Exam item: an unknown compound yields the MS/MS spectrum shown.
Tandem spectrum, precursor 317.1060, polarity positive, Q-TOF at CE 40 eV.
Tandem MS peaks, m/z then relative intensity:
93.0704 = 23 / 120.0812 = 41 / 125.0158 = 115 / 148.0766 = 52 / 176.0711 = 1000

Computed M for [M+H]+: 317.1060 - 1.0073 = 316.0987
59 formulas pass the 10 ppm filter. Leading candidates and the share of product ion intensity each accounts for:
C17H17ClN2O2 +2.7 ppm, 100%
C12H18Cl2N6 +5.5 ppm, 100%
C11H12N10S +6.4 ppm, 100%
The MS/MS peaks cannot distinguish C17H17ClN2O2 from C12H18Cl2N6. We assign C17H17ClN2O2 (+2.7 ppm error, RDBE 10).
Here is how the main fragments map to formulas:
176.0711 C10H10NO2+, loss of C7H8ClN
148.0766 C9H10NO+, loss of C8H8ClNO
125.0158 C7H6Cl+, loss of C10H12N2O2; chlorobenzyl
120.0812 C8H10N+, loss of C9H8ClNO2
Identified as O=C(NCc1cccc(Cl)c1)c1cc2c([nH]c1=O)CCCC2 (molecular formula C17H17ClN2O2).
